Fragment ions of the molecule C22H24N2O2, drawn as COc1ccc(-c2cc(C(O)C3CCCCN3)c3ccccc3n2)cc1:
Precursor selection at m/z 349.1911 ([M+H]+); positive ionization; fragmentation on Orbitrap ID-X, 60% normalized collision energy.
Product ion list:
#Peak m/z	Intensity
55.0541	6
56.0494	7
84.0806	100
130.0652	7
158.0603	25
223.0999	10
236.1078	8
251.0949	6
266.1187	20
286.1238	6
288.1639	6
316.1584	6
